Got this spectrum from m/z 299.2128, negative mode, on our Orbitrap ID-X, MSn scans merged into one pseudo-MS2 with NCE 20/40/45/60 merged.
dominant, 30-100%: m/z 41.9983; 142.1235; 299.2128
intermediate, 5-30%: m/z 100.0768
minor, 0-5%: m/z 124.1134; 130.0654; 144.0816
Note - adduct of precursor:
[M-H]-
Monoisotopic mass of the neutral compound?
300.2202
Possible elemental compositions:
C19H28N2O (-0.3 ppm), C9H26F2N8O (+1.0 ppm), C14H28F4N2 (+4.0 ppm), C12H25FN8 (+4.8 ppm); 5 CHNOPSFCl formulas within 5 ppm
Molecular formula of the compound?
C19H28N2O
Which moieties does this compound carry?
amide, benzene ring, indole
Structure, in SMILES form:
CCCC(CCC)C(=O)NCCc1c[nH]c2ccc(C)cc12
